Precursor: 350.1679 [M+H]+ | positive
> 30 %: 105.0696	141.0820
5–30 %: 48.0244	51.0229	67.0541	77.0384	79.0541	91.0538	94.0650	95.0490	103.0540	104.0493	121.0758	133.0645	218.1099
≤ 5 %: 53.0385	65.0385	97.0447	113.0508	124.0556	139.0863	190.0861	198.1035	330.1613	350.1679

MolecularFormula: C18H21F2N3O2
Structure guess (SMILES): O=C(CCc1ccccc1)NCc1nc(C2CCC(F)(F)CC2)no1
Instrument: Orbitrap ID-X, MSn scans merged into one pseudo-MS2
Collision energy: merged NCE 20/30/40/60
